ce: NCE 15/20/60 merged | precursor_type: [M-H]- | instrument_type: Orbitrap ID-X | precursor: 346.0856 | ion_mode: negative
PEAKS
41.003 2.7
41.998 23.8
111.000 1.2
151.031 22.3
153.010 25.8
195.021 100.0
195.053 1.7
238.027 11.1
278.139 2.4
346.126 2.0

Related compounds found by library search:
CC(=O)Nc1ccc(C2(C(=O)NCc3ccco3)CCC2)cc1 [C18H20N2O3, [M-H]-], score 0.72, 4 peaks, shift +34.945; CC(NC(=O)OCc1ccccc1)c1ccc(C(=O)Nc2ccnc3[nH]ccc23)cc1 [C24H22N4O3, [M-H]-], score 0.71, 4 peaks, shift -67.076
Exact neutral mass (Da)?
347.0924
Identify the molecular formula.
C18H18ClNO4
Annotate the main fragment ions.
238.027 C11H9ClNO3-, 195.021 C10H8ClO2-, 153.010 C8H6ClO-, 151.031 C9H8Cl-, 41.998 CNO-
Any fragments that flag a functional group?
41.998 = cyanate
Structure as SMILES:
O=C(O)CC(CNC(=O)OCc1ccccc1)c1ccc(Cl)cc1
